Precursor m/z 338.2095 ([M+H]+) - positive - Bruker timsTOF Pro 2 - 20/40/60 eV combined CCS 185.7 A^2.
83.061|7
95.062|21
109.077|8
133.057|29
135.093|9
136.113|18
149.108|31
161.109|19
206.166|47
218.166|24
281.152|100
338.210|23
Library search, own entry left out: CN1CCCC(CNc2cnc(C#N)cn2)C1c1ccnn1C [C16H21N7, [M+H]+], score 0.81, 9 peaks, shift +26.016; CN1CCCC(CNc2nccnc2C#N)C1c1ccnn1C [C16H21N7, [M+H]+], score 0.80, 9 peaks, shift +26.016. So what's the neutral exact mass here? 337.2015. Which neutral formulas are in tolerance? C18H23N7 (+2.2 ppm), C10H24F5N7 (+2.6 ppm), C14H28FN3O5 (+2.7 ppm), C10H27N9O2S (+4.1 ppm), C17H30F3NS (-8.5 ppm); 25 CHNOPSFCl formulas within 10 ppm. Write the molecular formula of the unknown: C18H23N7. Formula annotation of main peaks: 281.152 C15H17N6+, 218.166 C13H20N3+, 206.166 C12H20N3+, 161.109 C10H13N2+, 149.108 C9H13N2+, 136.113 C9H14N+, 135.093 C8H11N2+, 95.062 C5H7N2+. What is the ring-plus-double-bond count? 11. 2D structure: C1CC1N1CCCC(CNc2cnc(C#N)cn2)C1c1ccnn1C.
